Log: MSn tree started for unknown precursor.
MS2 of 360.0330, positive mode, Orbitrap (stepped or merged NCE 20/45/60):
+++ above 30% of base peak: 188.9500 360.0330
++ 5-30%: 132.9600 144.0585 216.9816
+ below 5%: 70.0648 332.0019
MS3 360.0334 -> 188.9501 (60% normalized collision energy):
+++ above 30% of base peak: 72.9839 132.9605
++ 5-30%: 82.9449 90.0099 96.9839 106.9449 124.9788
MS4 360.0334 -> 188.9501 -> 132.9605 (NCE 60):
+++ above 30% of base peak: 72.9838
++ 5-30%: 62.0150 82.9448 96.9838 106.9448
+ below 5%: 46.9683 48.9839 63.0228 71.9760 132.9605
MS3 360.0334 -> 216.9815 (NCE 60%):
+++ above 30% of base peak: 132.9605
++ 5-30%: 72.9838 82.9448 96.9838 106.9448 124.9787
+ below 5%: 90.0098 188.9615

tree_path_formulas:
C14H16Cl2N3O2S+ -(C7H13N3S)-> C7H3Cl2O2+ -(C2O2)-> C5H3Cl2+
C14H16Cl2N3O2S+ -(C5H9N3S)-> C9H7Cl2O2+
How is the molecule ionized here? [M+H]+
From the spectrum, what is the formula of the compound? C14H15Cl2N3O2S
Predicted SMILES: C(=O)(Nc1nnc(C(C)C)s1)c1cc(Cl)c(OCC)c(Cl)c1
